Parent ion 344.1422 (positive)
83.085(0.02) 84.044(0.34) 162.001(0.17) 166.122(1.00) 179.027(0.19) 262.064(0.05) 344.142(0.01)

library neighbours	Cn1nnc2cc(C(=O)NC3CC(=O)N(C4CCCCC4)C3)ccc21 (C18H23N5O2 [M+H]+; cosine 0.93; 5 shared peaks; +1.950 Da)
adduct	[M+H]+
candidate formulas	C18H21N3O2S (-1.5 ppm), C10H23ClFN7OS (-2.4 ppm), C18H18F5N (-3.0 ppm), C13H24F2NO5P (-3.2 ppm), C15H22FN3O3S (-4.9 ppm); 30 CHNOPSFCl formulas within 5 ppm
formula	C18H21N3O2S
fragments	179.027 C8H7N2OS+, 166.122 C10H16NO+, 84.044 C4H6NO+
name	N-(1-cyclohexyl-5-oxopyrrolidin-3-yl)thieno[3,2-b]pyridine-6-carboxamide
smiles	C1CCCC(N2CC(NC(=O)c3cnc4ccsc4c3)CC2=O)C1
instrument	Orbitrap ID-X
collision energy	NCE 30%
